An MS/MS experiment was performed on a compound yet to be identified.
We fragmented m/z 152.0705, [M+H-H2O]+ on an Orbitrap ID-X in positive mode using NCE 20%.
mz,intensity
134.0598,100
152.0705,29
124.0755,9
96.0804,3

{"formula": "C8H11NO3", "smiles": "Cc1ncc(CO)c(CO)c1O", "name": "pyridoxine", "reported_from": "Homo sapiens, Escherichia coli"}
